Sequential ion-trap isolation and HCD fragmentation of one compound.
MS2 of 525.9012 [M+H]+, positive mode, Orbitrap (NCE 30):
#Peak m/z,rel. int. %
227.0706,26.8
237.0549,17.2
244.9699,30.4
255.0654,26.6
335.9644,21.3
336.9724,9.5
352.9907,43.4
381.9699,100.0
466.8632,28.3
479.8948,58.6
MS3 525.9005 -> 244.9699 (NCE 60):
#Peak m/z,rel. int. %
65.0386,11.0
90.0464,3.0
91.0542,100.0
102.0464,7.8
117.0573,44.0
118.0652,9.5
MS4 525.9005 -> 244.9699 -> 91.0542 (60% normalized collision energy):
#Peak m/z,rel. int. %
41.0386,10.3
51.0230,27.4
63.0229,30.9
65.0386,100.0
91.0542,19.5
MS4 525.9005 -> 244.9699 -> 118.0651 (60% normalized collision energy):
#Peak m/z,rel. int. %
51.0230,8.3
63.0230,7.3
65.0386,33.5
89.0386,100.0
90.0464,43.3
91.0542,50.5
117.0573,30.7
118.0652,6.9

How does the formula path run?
C15H14I2NO4+ -(C7H6IO4)-> C8H8IN+ -(I)-> C8H8N+
Chemical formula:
C15H13I2NO4
Give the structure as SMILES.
NC(Cc1ccc(Oc2ccc(O)c(I)c2)c(I)c1)C(=O)O
Compound:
3,3'-Diiodo-L-thyronine
